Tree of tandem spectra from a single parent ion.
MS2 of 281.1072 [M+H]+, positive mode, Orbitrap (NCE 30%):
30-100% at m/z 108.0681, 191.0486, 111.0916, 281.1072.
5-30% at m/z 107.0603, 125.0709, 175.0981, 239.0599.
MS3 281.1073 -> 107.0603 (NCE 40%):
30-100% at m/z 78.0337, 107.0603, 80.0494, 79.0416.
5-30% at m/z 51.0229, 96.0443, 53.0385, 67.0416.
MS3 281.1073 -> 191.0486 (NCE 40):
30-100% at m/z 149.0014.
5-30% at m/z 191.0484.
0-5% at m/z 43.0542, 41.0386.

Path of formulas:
C12H17N4O2S+ -(C6H10N2O2S)-> C6H7N2+
FORMULA: C12H16N4O2S
SMILES: CC(C)n1cnc(S(=O)(=O)N(C)c2cccnc2)c1
